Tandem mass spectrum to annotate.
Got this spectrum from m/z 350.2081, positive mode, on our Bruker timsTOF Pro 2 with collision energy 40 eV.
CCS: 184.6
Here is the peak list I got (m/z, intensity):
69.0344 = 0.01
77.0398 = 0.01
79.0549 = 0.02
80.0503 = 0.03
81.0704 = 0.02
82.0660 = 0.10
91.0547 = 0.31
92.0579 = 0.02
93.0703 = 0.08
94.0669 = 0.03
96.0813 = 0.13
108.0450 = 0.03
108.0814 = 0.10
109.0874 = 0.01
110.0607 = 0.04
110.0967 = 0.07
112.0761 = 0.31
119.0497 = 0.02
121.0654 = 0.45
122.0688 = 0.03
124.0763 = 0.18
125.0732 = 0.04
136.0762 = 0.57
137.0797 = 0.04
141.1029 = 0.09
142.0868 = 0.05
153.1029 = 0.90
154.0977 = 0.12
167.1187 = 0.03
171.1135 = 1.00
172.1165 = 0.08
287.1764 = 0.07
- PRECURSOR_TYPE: [M+H]+
- Candidate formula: C18H27N3O4
- SMILES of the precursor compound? C1CCN(CC(=O)N(C)Cc2ccccc2OC)CC1(O)CC(N)=O
- Compound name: 2-[3-(carbamoylmethyl)-3-hydroxypiperidin-1-yl]-N-[(2-methoxyphenyl)methyl]-N-methylacetamide
